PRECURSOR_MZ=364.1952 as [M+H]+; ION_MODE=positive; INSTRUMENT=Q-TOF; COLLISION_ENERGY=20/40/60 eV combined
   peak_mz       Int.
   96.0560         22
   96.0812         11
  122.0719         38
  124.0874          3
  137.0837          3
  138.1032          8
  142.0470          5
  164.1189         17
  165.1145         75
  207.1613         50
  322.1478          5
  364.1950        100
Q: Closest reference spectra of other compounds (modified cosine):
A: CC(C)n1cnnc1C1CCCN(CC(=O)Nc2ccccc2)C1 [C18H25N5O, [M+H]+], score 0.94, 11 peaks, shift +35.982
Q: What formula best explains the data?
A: C18H23F2N5O
Q: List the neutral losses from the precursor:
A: C3H6 (propene) to 322.1478
Q: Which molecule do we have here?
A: N-(2,5-difluorophenyl)-2-{3-[4-(propan-2-yl)-4H-1,2,4-triazol-3-yl]piperidin-1-yl}acetamide
Q: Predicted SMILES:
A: CC(C)n1cnnc1C1CCCN(CC(=O)Nc2cc(F)ccc2F)C1
